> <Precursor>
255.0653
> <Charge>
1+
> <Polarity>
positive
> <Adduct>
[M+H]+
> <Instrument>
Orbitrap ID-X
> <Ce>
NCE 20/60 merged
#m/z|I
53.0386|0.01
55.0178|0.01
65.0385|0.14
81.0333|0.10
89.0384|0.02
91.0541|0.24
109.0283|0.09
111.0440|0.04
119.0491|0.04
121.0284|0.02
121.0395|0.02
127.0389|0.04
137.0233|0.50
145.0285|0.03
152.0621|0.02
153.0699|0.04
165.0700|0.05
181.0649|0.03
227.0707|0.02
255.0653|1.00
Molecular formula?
C15H10O4
What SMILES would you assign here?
c1(O)ccc2oc(-c3ccccc3O)cc(=O)c2c1
Chemical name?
6,2'-Dihydroxyflavone
